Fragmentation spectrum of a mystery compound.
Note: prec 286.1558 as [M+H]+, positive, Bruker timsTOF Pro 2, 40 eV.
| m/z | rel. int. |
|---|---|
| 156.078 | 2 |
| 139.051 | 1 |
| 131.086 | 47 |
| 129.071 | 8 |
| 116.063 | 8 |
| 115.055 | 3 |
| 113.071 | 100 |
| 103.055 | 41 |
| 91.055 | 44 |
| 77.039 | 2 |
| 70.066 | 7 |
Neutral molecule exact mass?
285.1477
Identify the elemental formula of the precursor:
C16H20N3O2+
Can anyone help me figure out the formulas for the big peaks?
131.086 C10H11+, 113.071 C5H9N2O+, 91.055 C7H7+
Ion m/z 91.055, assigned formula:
C7H7+
Seeing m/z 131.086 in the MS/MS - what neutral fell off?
C6H9N3O2
What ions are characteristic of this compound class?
77.039 = phenyl
Anyone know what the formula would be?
C16H19N3O2
Double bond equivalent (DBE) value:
9
Moieties:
urea, benzene ring
Annotated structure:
Cc1nc(NC(=O)NC2(c3ccccc3)CCC2)oc1C
